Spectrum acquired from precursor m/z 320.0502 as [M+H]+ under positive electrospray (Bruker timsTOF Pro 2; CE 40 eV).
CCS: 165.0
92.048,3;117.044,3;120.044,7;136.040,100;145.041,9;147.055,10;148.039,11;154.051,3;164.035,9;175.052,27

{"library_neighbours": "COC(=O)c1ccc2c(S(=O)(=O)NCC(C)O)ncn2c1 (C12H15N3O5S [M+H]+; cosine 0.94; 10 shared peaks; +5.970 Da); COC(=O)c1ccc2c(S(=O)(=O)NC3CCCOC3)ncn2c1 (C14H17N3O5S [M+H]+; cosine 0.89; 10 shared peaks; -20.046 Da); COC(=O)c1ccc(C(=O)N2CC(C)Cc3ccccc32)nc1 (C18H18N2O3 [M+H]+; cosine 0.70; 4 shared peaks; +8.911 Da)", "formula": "C11H11F2N3O4S", "rdbe": "7", "groups": "ester, methoxy, sulfonamide, pyridine, imidazole", "smiles": "COC(=O)c1ccc2c(S(=O)(=O)NCC(F)F)ncn2c1"}
